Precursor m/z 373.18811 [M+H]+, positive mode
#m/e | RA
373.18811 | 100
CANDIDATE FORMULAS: C16H25FN4O5 (-0.2 ppm), C14H27F3N4O2S (+0.4 ppm), C20H20N8 (-0.7 ppm), C22H23F3N2 (-1.3 ppm), C11H26ClFN8O3 (+2.1 ppm); 34 CHNOPSFCl formulas within 5 ppm
FORMULA: C20H20N8
INSTRUMENT: Orbitrap ID-X
COLLISION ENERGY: NCE 20
